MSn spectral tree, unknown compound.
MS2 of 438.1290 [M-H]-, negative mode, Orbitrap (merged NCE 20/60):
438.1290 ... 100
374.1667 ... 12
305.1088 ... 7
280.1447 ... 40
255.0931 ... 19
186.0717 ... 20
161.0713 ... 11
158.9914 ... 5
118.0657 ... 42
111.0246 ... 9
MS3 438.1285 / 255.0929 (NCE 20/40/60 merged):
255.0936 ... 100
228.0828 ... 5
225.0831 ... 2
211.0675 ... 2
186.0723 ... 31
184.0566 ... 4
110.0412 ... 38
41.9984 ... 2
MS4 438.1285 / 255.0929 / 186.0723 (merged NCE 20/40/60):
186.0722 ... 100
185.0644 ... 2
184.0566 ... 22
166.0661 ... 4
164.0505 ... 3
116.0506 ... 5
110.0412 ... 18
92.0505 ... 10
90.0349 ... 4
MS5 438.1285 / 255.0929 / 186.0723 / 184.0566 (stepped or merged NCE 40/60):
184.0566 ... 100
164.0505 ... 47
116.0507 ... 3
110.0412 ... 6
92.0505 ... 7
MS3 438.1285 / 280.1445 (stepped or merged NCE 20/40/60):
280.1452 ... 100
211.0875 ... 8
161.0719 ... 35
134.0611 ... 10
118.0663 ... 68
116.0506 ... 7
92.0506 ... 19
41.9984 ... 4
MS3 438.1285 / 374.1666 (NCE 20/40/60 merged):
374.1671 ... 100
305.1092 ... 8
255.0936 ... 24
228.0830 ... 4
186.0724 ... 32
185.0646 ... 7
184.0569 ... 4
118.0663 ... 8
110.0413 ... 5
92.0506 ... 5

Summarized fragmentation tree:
C23H21FN3O3S-, minus C6H3FO2S gives C17H18N3O-
Which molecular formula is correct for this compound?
C23H22FN3O3S
SMILES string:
c1cc(NS(=O)(=O)c2cccc(F)c2)cc(C(=O)N2CCN(c3ccccc3)CC2)c1
